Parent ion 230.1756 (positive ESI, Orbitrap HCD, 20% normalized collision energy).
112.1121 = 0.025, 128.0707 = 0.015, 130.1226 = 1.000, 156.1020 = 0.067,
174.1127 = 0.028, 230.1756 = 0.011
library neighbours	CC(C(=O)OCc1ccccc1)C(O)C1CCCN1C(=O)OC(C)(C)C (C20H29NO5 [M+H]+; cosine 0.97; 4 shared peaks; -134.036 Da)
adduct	[M+H]+
candidate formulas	C12H23NO3 (+2.3 ppm)
formula	C12H23NO3
class	Piperidinecarboxylic acids and derivatives
smiles	C(O)CC1CCCCN1C(=O)OC(C)CC
name	Icaridin
